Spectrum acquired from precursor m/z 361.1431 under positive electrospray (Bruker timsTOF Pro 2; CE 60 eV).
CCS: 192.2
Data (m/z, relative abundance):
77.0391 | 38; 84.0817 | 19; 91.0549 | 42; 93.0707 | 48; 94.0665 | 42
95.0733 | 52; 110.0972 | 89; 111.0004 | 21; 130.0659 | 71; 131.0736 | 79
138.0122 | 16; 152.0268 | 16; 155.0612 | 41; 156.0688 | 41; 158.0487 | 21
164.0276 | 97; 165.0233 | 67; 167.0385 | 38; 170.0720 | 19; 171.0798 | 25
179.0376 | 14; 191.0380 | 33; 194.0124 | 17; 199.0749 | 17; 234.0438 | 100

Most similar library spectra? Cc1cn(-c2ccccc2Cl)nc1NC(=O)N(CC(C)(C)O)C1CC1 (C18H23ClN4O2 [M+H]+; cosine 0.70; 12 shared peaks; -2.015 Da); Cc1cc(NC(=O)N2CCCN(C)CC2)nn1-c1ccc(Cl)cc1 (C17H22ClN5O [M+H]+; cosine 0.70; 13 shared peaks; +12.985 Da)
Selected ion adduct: [M+H]+
Which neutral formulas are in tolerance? C18H21ClN4O2 (+1.4 ppm), C17H29O2PS2 (+3.2 ppm), C17H25ClO6 (+5.2 ppm); 92 CHNOPSFCl formulas within 10 ppm
Formula: C18H21ClN4O2
What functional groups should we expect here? urea, benzene ring, pyrazole, aryl chloride
Proposed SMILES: Cc1cc(NC(=O)NC23CC2COC3(C)C)nn1-c1cccc(Cl)c1
